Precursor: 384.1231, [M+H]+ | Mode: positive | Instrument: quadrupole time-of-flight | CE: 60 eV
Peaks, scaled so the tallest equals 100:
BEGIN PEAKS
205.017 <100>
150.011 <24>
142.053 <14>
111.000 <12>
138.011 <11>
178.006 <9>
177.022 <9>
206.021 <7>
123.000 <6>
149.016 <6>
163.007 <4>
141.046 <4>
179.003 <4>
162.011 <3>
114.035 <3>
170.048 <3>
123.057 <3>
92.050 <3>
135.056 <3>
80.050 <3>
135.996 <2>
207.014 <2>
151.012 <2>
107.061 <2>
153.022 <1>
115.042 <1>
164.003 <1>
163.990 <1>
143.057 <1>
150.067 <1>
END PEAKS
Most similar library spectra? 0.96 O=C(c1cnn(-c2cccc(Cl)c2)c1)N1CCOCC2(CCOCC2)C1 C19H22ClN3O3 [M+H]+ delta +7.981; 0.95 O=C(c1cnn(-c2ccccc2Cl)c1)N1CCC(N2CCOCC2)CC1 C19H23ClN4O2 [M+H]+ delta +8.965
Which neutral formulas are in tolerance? C19H18ClN5O2 (+2.4 ppm), C13H19F2N3O8 (+4.7 ppm), C17H22NO7P (+6.4 ppm); 131 CHNOPSFCl formulas within 10 ppm
Determine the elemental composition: C19H18ClN5O2
Major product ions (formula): 205.017 C10H6ClN2O+, 177.022 C9H6ClN2+, 162.011 C9H5ClN+, 141.046 C9H5N2+, 111.000 C6H4Cl+
Proposed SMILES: c1ccc(Cl)cc1-n1cc(C(=O)N2CCc3c(ncn(CC)c3=O)C2)cn1
